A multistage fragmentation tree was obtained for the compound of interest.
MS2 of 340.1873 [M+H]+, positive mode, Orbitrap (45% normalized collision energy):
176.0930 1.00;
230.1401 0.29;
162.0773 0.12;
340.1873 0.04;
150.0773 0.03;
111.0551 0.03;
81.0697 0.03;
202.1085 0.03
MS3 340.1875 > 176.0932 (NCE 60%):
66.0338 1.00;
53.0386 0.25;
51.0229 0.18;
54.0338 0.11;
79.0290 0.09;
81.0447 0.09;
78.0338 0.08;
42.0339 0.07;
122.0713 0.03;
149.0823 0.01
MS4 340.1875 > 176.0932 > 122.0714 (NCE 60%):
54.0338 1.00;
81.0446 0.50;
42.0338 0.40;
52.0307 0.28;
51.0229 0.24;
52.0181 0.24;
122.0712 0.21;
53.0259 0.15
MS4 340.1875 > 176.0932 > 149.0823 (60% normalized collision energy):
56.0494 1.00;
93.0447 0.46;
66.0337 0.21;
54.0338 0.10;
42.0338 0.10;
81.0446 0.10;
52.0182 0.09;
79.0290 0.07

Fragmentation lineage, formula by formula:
C17H22N7O+ -(C9H12N2O)-> C8H10N5+ -(C2H2N2)-> C6H8N3+
C17H22N7O+ -(C9H12N2O)-> C8H10N5+ -(CHN)-> C7H9N4+
Q: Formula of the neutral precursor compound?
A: C17H21N7O
Q: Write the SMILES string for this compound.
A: Cc1cnc(OCC2CCCN(c3ccc4nnc(C)n4n3)C2)nc1
